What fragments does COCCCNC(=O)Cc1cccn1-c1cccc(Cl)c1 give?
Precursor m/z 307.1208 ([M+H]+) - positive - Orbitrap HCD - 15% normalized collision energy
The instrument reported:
- high (> 30 %): 275.095
- mid (5–30 %): 90.091 190.042 307.121
